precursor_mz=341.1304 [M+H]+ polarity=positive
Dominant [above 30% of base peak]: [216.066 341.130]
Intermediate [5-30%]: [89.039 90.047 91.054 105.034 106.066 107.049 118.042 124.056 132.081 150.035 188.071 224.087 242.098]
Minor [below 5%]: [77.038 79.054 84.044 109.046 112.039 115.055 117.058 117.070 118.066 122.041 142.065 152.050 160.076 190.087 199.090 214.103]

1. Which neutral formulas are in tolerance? C19H17FN2O3 (+2.4 ppm), C9H18F2N8O2S (-3.0 ppm), C14H18ClFN6O (+4.9 ppm), C14H20N4O4S (+7.6 ppm); 71 CHNOPSFCl formulas within 10 ppm
2. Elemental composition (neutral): C19H17FN2O3
3. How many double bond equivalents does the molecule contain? 12
4. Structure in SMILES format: Cc1cc(F)ccc1NC(=O)c1ccc(CN2C(=O)CCC2=O)cc1
5. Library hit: 4-[(2,5-dioxopyrrolidin-1-yl)methyl]-N-(4-fluoro-2-methylphenyl)benzamide
6. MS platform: Bruker timsTOF Pro 2
7. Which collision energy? 20/40/60 eV combined
8. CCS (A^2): 187.1
